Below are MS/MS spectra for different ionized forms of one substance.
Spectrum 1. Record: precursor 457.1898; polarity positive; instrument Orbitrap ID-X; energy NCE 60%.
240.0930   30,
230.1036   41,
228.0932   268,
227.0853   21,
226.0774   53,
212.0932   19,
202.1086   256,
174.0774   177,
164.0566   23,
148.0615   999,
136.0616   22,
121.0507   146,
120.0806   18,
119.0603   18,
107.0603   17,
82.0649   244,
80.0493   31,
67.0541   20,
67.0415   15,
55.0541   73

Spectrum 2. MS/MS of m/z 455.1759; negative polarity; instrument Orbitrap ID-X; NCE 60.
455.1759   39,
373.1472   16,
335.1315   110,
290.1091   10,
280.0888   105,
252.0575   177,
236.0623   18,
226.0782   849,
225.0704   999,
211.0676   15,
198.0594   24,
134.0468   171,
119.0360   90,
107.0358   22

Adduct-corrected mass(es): 456.1825 from 457.1898 as [M+H]+, 456.1832 from 455.1759 as [M-H]-.
formula: C24H21FN8O
fragments: from the [M+H]+ precursor, 228.0932 C13H11FN3+, 202.1086 C10H12N5+, 174.0774 C8H8N5+, 148.0615 C6H6N5+, 82.0649 C5H8N+
smiles: O=C(Nc1ccc2nc(-c3cccc(F)c3)[nH]c2c1)C1CCN(c2ccc3nncn3n2)CC1
